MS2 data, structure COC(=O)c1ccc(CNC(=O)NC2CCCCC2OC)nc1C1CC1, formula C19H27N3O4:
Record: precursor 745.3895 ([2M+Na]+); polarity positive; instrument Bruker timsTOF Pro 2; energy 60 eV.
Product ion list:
Peak: 384.190 / 100 C19H27N3NaO4+
Peak: 229.096 / 49 C13H13N2O2+
Peak: 255.077 / 8
Peak: 152.103 / 5
Peak: 178.083 / 2
CCS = 272.2
